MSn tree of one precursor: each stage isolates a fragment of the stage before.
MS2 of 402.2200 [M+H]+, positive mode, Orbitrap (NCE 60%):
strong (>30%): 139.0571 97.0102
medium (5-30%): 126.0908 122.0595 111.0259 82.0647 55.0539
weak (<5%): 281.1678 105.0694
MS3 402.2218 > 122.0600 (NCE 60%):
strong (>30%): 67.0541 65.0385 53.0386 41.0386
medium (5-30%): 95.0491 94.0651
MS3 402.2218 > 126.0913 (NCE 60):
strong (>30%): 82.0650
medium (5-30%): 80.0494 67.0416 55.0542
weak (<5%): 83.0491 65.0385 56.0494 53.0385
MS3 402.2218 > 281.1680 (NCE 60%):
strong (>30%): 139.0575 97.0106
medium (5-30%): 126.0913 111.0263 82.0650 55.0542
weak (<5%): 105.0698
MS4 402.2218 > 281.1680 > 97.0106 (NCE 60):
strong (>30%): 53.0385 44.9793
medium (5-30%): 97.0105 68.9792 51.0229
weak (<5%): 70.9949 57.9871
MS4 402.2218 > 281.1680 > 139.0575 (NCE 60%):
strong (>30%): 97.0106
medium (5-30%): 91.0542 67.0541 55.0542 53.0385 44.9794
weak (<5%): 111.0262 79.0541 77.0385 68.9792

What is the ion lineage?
C22H32N3O2S+ -(C15H24N2OS)-> C7H8NO+
C22H32N3O2S+ -(C15H20N2OS)-> C7H12NO+
C22H32N3O2S+ -(C7H7NO)-> C15H25N2OS+ -(C10H20N2O)-> C5H5S+
C22H32N3O2S+ -(C7H7NO)-> C15H25N2OS+ -(C7H14N2O)-> C8H11S+
formula	C22H31N3O2S
class	Organoheterocyclic compounds > Piperidines > N-acylpiperidines
smiles	O=C(CC1CCN(C(=O)c2[nH]c(C)cc2C)CC1)NC(c1cccs1)C(C)C
name	2-[1-(3,5-DIMETHYL-1H-PYRROLE-2-CARBONYL)PIPERIDIN-4-YL]-N-[2-METHYL-1-(THIOPHEN-2-YL)PROPYL]ACETAMIDE
